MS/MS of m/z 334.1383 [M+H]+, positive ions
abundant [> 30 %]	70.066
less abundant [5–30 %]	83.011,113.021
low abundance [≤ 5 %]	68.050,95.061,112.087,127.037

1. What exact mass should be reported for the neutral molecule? 333.1300
2. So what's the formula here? C14H18F3N3O3
3. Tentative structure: O=C(CCOCC(F)(F)F)N1CCCC1c1noc(C2CC2)n1
4. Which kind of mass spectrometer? Bruker timsTOF Pro 2
5. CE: 60 eV
6. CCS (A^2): 163.8
